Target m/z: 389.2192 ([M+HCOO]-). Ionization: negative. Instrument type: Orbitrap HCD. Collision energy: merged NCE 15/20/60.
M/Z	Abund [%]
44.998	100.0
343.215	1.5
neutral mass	344.2212
formula	C19H28N4O2
smiles	C1CCN(c2ncccc2C(=O)N2CCCC(NC(=O)C(C)C)C2)C1
